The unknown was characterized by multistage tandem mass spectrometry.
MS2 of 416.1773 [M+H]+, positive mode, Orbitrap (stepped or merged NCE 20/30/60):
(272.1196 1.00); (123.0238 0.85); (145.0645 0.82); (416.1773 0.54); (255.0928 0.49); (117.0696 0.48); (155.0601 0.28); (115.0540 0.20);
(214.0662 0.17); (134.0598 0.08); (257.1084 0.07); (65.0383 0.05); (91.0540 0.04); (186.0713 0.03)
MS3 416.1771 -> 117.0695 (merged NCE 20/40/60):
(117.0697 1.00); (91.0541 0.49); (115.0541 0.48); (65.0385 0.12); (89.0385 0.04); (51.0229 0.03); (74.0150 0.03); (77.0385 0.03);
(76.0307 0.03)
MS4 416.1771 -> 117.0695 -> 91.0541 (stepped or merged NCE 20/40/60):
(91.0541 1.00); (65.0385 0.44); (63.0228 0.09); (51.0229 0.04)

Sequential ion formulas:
C25H23FN3O2+ -(C16H14FN3O2)-> C9H9+ -(C2H2)-> C7H7+
Composition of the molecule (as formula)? C25H22FN3O2
Substance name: 2-fluoro-N-(3-{N-[(2-phenylcyclopropyl)carbonyl]ethanehydrazonoyl}phenyl)benzamide
Annotated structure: CC(=NNC(=O)C1CC1c1ccccc1)c1cccc(NC(=O)c2ccccc2F)c1
